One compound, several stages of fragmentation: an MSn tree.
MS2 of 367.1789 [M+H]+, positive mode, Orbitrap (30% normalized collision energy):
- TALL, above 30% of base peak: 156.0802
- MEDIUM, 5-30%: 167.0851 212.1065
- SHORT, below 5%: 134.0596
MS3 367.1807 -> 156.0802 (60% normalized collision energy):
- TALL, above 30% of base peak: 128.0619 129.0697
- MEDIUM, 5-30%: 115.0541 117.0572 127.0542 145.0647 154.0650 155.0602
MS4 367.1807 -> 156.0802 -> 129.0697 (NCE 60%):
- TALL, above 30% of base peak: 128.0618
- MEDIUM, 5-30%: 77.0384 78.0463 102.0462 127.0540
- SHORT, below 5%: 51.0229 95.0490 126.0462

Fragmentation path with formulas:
C25H23N2O+ -(C14H13NO)-> C11H10N+ -(CHN)-> C10H9+
Elemental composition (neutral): C25H22N2O. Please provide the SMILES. O=C(C(c1ccccc1)c1ccccc1)N1CCc2[nH]c3ccccc3c2C1.
